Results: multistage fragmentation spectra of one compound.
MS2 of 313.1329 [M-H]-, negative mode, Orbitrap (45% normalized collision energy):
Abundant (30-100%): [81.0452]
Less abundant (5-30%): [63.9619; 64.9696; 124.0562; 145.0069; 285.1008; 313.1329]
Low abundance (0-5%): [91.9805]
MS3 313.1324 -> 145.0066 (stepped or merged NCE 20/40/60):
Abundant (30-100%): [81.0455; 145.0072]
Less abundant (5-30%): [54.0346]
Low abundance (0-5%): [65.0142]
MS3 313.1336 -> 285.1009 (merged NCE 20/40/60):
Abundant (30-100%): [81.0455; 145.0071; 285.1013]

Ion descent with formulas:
C13H21N4O3S- -(C9H16N2O)-> C4H5N2O2S-
C13H21N4O3S- -(C2H4)-> C11H17N4O3S-
{"formula": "C13H22N4O3S", "smiles": "Cn1cc(S(=O)(=O)NCC2(N3CCOCC3)CCC2)cn1"}
